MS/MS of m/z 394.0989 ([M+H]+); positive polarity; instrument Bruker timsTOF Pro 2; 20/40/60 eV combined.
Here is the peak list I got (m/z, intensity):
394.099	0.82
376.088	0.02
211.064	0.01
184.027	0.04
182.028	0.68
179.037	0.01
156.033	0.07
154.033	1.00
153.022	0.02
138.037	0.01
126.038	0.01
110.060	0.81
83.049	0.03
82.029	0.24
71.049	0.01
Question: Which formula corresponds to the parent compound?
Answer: C18H20ClN3O3S
Question: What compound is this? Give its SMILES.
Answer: O=C(Nc1cc(Cl)ccc1N1CCOCC1)c1cnc(C2CCCO2)s1
